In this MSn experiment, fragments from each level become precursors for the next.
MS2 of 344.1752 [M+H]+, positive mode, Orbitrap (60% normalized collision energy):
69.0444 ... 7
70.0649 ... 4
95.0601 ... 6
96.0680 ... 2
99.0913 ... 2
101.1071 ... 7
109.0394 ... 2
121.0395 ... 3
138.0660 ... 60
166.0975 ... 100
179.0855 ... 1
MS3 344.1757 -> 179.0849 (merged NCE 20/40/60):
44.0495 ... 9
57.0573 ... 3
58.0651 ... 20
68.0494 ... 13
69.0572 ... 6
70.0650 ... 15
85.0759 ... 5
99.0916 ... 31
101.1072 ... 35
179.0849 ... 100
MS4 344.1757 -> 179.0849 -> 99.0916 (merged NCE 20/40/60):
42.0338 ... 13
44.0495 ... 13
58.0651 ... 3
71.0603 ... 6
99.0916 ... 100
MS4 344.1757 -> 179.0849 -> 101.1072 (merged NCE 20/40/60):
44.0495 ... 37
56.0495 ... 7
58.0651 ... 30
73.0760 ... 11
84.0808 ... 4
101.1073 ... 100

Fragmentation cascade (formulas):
C14H26N5O3S+ -(C8H11N3O)-> C6H15N2O2S+ -(CH4O2S)-> C5H11N2+
C14H26N5O3S+ -(C8H11N3O)-> C6H15N2O2S+ -(CH2O2S)-> C5H13N2+
{"formula": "C14H25N5O3S", "smiles": "CCn1nc(C)c(NC(=O)N2CCCN(S(C)(=O)=O)CC2)c1C"}
